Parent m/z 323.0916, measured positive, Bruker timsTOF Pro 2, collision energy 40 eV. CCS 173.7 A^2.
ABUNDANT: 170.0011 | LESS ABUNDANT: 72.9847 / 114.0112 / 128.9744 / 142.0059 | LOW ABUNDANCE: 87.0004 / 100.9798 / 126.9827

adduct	[M+H]+
formula	C14H15ClN4O3
rdbe	9
smiles	COc1ncc(C(=O)N2CCC(c3nc(C)no3)C2)cc1Cl
